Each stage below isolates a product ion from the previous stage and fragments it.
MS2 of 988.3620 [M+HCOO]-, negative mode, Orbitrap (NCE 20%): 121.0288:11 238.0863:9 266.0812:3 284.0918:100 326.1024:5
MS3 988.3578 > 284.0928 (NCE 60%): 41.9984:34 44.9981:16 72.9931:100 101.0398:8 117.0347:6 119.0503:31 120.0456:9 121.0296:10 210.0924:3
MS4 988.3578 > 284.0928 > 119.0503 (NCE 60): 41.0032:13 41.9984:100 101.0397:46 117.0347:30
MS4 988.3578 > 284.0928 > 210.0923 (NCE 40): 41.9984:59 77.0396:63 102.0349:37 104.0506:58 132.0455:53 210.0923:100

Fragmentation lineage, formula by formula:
C51H58NO19- -(C35H44O15)-> C16H14NO4- -(C8H7NO3)-> C8H7O-
C51H58NO19- -(C35H44O15)-> C16H14NO4- -(C2H2O3)-> C14H12NO-
1. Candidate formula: C50H57NO17
2. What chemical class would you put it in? Lipids and lipid-like molecules > Prenol lipids
3. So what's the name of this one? 10-Deacetyl-7-xylosyl Paclitaxel
4. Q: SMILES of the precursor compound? CC(=O)OC12COC1CC(OC1OCC(O)C(O)C1O)C1(C)C(=O)C(O)C3=C(C)C(OC(=O)C(O)C(NC(=O)c4ccccc4)c4ccccc4)CC(O)(C(OC(=O)c4ccccc4)C21)C3(C)C
